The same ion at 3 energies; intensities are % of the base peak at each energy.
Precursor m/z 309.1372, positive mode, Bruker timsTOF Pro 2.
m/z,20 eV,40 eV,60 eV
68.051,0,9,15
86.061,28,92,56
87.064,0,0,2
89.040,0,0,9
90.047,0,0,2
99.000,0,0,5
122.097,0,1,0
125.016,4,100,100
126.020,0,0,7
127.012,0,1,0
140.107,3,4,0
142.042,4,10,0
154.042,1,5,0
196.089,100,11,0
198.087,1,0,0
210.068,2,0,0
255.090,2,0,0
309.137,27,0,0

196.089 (C11H15ClN+) dominates at low energy and 125.016 (C7H6Cl+) at high energy.
1. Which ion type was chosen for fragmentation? [M+H]+
2. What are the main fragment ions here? 196.089 C11H15ClN+; 142.042 C7H9ClN+; 125.016 C7H6Cl+; 86.061 C4H8NO+; 68.051 C4H6N+
3. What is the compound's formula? C16H21ClN2O2
4. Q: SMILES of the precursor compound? C1CC1CN(Cc1ccccc1Cl)C(=O)C1CC(O)CN1
5. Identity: (2R,4R)-N-[(2-chlorophenyl)methyl]-N-(cyclopropylmethyl)-4-hydroxypyrrolidine-2-carboxamide
